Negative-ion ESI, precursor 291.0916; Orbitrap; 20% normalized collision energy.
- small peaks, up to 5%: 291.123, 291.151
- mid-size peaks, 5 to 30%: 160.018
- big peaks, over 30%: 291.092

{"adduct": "[M-H]-", "formula": "C13H16N4O2S", "groups": "primary amine, sulfonamide, benzene ring, pyrazole", "smiles": "Cn1nccc1S(=O)(=O)NC1Cc2ccccc2C1N"}
